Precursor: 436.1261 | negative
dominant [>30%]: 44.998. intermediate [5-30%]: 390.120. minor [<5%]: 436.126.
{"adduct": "[M+HCOO]-", "formula": "C20H25NO3S2", "fragments": "390.120 C20H24NO3S2-", "rdbe": "9", "groups": "amide; sulfone; benzene ring; thiophene", "smiles": "CS(=O)(=O)c1ccc(CCC(=O)NCC2(c3cccs3)CCCC2)cc1", "instrument": "Orbitrap ID-X", "collision_energy": "NCE 15"}
